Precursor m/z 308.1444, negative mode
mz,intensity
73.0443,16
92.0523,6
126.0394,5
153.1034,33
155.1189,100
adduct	[M-H]-
neutral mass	309.1511
candidate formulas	C15H20F5N (+0.3 ppm), C15H23N3O2S (+1.9 ppm), C8H20FN9OS (+6.9 ppm), C12H25Cl2N5 (+9.6 ppm); 27 CHNOPSFCl formulas within 10 ppm
formula	C15H23N3O2S
smiles	Cc1ccc(CNC(=O)NCC(=O)NC2CCCCC2)s1
name	N-cyclohexyl-2-({[(5-methylthiophen-2-yl)methyl]carbamoyl}amino)acetamide
instrument	Bruker timsTOF Pro 2
collision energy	60 eV
ccs	177.3
